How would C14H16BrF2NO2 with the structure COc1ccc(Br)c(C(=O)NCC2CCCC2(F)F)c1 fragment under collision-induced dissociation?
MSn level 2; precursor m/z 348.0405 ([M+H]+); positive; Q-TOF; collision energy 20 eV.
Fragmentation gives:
strong (>30%): 212.9552 [C8H6BrO2+] 328.0351 [C14H16BrFNO2+] 348.0421 [C14H17BrF2NO2+]
medium (5-30%): 229.9823 [C8H9BrNO2+] 241.9822 [C9H9BrNO2+]
weak (<5%): 229.1104 [C14H15NO2+]
Collision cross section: 165.2
